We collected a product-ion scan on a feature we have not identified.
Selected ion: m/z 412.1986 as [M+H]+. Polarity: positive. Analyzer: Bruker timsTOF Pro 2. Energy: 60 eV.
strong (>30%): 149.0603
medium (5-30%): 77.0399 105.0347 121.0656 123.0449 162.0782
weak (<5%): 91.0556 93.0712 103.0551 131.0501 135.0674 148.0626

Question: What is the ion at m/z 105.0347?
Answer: C7H5O+
Question: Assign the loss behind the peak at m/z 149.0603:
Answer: C12H17N5O2
Question: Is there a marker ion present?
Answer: 91.0556 = benzyl/tropylium, 77.0399 = phenyl
Question: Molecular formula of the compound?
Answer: C21H25N5O4
Question: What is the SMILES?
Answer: CN(Cc1ccc2c(c1)OCCO2)c1ncnc2c1ncn2C1CC(CO)(CO)C1
